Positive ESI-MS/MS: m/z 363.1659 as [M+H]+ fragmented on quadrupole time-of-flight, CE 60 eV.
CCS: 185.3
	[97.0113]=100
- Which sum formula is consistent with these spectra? C18H23FN4OS
- SMILES: Cc1ncc(C(=O)N(C)CC2CC(F)CN2Cc2cccs2)c(C)n1
